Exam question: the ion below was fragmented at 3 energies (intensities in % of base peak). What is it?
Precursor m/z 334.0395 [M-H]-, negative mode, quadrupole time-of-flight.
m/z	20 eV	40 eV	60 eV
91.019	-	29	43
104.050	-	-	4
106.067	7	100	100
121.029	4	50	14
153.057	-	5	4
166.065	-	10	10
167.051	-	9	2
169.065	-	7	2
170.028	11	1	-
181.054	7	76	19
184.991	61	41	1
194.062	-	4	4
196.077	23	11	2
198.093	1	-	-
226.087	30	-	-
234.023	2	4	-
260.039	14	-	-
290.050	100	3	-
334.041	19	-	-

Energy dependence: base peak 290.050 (C14H12NO4S-) at low CE -> 106.067 (C7H8N-) at high CE.
Can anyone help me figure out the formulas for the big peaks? 290.050 C14H12NO4S-; 260.039 C13H10NO3S-; 184.991 C7H5O4S-; 170.028 C7H8NO2S-; 121.029 C7H5O2-; 106.067 C7H8N-; 91.019 C6H3O-. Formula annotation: C15H13NO6S. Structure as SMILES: c1(C(=O)O)ccccc1N(C)S(=O)(=O)c1ccc2c(c1)OCO2.
